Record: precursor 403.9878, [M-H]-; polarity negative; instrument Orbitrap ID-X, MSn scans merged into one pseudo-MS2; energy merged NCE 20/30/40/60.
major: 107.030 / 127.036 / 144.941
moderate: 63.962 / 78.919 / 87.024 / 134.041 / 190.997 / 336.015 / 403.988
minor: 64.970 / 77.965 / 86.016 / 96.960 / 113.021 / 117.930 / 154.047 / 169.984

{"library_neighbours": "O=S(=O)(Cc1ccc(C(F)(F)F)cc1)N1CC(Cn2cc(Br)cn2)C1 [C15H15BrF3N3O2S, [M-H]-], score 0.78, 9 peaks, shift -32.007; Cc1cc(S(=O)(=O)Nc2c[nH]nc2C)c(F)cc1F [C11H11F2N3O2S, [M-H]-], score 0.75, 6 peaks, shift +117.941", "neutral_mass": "404.9958", "formula": "C14H14BrF2N3O2S", "fragments": "144.941 C3H2BrN2-, 127.036 C7H5F2-, 107.030 C7H4F-, 87.024 C7H3-, 78.919 Br-, 63.962 O2S-", "smiles": "c1c(F)ccc(F)c1CS(=O)(=O)N1CC(Cn2cc(Br)cn2)C1"}
